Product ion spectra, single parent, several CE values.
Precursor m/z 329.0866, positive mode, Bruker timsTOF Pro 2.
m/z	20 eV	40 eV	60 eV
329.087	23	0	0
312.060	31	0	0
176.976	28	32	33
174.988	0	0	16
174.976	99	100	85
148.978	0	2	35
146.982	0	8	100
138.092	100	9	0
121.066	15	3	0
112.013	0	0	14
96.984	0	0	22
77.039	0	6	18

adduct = [M+H]+
formula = C15H15ClF2N2O2
smiles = O=C1CCC(NC(=O)c2c(F)ccc(F)c2Cl)C(C2CC2)N1
